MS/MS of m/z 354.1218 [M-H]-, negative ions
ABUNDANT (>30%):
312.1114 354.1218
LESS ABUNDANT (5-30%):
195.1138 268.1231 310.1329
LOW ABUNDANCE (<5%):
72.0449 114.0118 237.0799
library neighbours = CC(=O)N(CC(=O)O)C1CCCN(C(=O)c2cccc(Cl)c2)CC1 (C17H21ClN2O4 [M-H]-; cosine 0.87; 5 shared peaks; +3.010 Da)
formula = C16H22ClN3O4
fragments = 312.1114 C14H19ClN3O3-, 310.1329 C15H21ClN3O2-, 268.1231 C13H19ClN3O-
neutral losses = C2H2O (ketene) to 312.1114; CO2 (carbon dioxide) to 310.1329
groups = carboxylic acid, amide, aryl chloride
smiles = CC(=O)N(CC(=O)O)C1CCCN(C(=O)c2cc(Cl)cn2C)CC1
name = 2-{N-[1-(4-chloro-1-methyl-1H-pyrrole-2-carbonyl)azepan-4-yl]acetamido}acetic acid
instrument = Bruker timsTOF Pro 2
collision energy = 20 eV
ccs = 193.0
